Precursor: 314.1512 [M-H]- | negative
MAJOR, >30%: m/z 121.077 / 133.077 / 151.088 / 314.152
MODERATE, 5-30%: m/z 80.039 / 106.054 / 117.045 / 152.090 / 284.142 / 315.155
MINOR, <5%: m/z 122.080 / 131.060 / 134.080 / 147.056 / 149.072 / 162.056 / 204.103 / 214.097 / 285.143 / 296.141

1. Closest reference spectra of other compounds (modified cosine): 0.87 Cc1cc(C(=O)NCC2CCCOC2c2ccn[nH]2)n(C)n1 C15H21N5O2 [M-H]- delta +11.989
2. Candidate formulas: C17H21N3O3 (+0.6 ppm), C11H22N7O2P (+3.9 ppm), C14H28ClF2NS (-4.5 ppm); 34 CHNOPSFCl formulas within 10 ppm
3. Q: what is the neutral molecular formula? C17H21N3O3
4. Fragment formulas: 296.141 C17H18N3O2-; 284.142 C16H18N3O2-; 151.088 C8H11N2O-; 133.077 C8H9N2-; 121.077 C7H9N2-; 117.045 C7H5N2-; 106.054 C6H6N2-; 80.039 C4H4N2-
5. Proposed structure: O=C(NCc1cccc(CO)c1)C1CCCOC1c1ncc[nH]1
6. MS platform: Bruker timsTOF Pro 2
7. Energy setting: 20/40/60 eV combined
8. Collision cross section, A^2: 170.8
